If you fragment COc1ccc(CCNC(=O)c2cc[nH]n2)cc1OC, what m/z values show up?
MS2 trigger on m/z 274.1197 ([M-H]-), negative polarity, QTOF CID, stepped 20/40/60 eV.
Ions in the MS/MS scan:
67.0306   9% (C3H3N2-)
93.0349   3% (C6H5O-)
110.0365   100% (C4H4N3O-)
121.0296   21% (C7H5O2-)
122.0373   2% (C5H4N3O-)
192.0666   2% (C10H10NO3-)
259.0962   2% (C13H13N3O3-)
274.1203   61% (C14H16N3O3-)
